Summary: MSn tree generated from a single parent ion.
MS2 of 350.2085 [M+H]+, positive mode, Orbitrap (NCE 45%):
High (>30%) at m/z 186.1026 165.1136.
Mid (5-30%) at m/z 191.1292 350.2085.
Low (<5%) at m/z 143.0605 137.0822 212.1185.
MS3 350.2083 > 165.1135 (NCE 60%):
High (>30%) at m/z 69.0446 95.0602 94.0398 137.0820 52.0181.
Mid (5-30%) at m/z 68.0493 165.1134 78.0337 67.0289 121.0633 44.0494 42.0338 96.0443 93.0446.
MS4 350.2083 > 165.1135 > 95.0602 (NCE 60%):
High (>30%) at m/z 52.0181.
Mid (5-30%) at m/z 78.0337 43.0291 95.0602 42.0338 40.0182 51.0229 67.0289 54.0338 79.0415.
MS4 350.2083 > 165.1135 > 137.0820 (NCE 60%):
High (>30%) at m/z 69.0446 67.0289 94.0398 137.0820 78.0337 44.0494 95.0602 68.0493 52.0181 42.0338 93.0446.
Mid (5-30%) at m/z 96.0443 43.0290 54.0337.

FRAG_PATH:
C19H24N7+ -(C11H11N3)-> C8H13N4+ -(C2H4)-> C6H9N4+
Question: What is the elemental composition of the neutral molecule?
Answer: C19H23N7
Question: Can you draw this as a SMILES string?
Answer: CCNc1ccnc(N2CCN(c3nc4ccccc4nc3C)CC2)n1
